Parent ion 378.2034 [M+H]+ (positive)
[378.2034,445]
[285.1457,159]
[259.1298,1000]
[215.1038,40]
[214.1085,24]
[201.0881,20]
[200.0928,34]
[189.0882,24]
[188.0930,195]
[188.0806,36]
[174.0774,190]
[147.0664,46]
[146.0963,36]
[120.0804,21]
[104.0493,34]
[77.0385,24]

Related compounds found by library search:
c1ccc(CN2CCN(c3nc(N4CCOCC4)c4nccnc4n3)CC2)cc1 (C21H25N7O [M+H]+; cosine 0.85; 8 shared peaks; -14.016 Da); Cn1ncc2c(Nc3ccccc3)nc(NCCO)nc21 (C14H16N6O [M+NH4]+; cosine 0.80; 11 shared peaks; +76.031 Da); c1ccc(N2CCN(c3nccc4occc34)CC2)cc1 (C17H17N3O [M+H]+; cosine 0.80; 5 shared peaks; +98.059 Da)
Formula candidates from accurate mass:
C20H23N7O (-0.8 ppm), C18H32ClNO5 (-2.1 ppm), C14H28ClF4N5 (-2.2 ppm), C15H31F3NO4P (+4.9 ppm); 27 CHNOPSFCl formulas within 5 ppm
Proposed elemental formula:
C20H23N7O
Give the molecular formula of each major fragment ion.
259.1298 C12H15N6O+, 188.0930 C9H10N5+, 174.0774 C8H8N5+
Determine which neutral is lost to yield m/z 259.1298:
C8H9N
Ring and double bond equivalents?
13
Structure, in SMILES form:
c1ccc(N2CCN(c3nc(N4CCOCC4)c4nccnc4n3)CC2)cc1
MS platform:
Orbitrap ID-X, MSn scans merged into one pseudo-MS2
Which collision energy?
merged NCE 20/40/45/60
